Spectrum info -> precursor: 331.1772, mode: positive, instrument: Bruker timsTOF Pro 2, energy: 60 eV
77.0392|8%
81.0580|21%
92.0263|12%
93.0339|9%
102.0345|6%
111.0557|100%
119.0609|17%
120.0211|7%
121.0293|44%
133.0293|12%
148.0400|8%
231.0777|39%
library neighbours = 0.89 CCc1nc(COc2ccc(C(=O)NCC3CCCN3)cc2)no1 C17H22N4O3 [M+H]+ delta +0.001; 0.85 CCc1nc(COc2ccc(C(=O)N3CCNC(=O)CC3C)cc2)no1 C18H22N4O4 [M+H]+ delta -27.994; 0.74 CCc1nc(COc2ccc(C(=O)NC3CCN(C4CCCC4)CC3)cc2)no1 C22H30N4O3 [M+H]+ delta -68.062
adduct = [M+H]+
formula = C17H22N4O3
precursor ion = C17H23N4O3+
smiles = C1CC1C(N)CNC(=O)c1ccc(OCc2noc(CC)n2)cc1
